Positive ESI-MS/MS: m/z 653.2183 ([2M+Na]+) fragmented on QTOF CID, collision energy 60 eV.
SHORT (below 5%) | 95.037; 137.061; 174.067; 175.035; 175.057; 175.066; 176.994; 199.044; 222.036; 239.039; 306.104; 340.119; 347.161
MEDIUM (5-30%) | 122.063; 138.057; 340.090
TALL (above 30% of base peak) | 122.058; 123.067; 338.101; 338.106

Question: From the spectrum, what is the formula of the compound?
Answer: C14H21NO5S
Question: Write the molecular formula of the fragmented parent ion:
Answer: C28H42N2NaO10S2+
Question: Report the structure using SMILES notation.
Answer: COc1cc(C)c(S(=O)(=O)C(C)C(=O)N(C)C)cc1OC
Question: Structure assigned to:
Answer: 2-(4,5-dimethoxy-2-methylbenzenesulfonyl)-N,N-dimethylpropanamide
